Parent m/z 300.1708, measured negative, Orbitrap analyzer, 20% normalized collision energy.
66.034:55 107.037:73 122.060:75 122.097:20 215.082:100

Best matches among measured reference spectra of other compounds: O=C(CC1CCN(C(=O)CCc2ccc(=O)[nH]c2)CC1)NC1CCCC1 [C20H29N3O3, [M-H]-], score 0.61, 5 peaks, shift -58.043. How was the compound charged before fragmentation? [M-H]-. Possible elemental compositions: C12H24ClN7 (-0.3 ppm), C14H27ClF3N (-1.1 ppm), C12H23F4N3O (+1.2 ppm), C17H23N3O2 (-3.2 ppm); 8 CHNOPSFCl formulas within 5 ppm. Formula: C17H23N3O2. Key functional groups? methoxy; tertiary amine; urea; benzene ring; piperidine; alkyne. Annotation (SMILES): COc1ccc(NC(=O)NCC#CCN2CCCCC2)cc1.
